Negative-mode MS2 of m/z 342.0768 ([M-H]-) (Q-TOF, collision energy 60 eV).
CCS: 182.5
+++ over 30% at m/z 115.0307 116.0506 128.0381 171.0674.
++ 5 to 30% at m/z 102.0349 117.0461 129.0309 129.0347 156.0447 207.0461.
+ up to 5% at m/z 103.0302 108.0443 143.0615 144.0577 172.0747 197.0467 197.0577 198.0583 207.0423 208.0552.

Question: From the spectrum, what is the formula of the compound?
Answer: C16H14ClN5O2
Question: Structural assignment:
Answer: Cc1ccc(C(=O)Nc2ccc(-c3n[nH]c(C)n3)c(Cl)c2)c(=O)[nH]1
